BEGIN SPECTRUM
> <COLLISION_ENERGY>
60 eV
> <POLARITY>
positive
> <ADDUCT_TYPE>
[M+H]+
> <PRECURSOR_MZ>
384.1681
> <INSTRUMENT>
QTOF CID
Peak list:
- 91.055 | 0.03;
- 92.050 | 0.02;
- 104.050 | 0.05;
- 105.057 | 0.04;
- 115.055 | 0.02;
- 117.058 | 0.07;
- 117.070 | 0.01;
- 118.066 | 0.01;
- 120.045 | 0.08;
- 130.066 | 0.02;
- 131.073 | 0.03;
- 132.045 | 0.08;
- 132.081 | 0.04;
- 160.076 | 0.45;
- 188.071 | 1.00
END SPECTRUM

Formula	C19H21N5O4
Smiles	c1c(C(=O)O)nnn1C1CCCN(C(=O)c2ccc(N3CCCC3=O)cc2)C1
